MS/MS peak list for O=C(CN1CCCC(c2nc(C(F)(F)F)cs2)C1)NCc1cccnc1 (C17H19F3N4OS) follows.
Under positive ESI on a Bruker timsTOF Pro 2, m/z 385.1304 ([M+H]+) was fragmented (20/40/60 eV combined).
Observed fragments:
96.0817:6[C6H10N+] 180.0103:11[C6H5F3NS+] 186.0192:5 206.0255:36[C8H7F3NS+] 249.0681:100[C10H12F3N2S+] 385.1312:85[C17H20F3N4OS+]
